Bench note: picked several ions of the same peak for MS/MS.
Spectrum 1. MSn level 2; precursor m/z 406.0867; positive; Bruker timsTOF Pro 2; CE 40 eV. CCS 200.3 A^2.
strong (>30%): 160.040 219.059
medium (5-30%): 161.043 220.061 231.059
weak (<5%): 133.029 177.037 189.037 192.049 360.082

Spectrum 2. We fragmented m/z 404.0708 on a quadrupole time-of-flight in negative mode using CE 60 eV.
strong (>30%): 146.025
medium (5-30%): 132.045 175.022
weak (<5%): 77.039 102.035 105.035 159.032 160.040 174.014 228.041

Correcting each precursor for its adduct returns 405.0794 from 406.0867 as [M+H]+, 405.0781 from 404.0708 as [M-H]-.
From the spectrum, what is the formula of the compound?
C21H15N3O4S
Product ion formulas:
from the [M+H]+ precursor, 231.059 C12H11N2OS+, 219.059 C11H11N2OS+, 160.040 C9H6NO2+
Can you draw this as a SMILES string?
O=C(CN1C(=O)c2ccccc2C1=O)Nc1nc(-c2ccc3c(c2)CCO3)cs1
